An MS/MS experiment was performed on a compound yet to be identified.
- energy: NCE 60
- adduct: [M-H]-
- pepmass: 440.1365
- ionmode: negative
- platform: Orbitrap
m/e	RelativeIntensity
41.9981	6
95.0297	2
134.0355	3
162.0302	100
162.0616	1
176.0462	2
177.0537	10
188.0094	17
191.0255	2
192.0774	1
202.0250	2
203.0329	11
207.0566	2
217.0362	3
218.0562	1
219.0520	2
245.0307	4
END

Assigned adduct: [M-H]-. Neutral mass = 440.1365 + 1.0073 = 441.1438 Da.
108 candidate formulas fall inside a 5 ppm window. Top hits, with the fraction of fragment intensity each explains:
C15H21FN9O4P -0.1 ppm, 100%
C16H21ClFN9O3 -0.5 ppm, 100%
C16H23N7O6S +1.6 ppm, 98%
C19H22F3N5O2S -1.9 ppm, 99%
C21H20FN5O5 -2.4 ppm, 99%
Coverage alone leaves C21H20FN5O5 and C15H21FN9O4P tied. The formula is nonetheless C21H20FN5O5 (-2.4 ppm, RDBE 14).
Fragment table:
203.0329 C9H5N3O3-, loss of C12H14FN2O2
177.0537 C8H7N3O2-, loss of C13H12FN2O3
41.9981 CNO-, loss of C20H19FN4O4; cyanate
Candidate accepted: c1cc(F)ccc1C1(C)NC(=O)N(CC(=O)Nc2nc3cc(OC)c(OC)cc3[nH]2)C1=O, C21H20FN5O5.
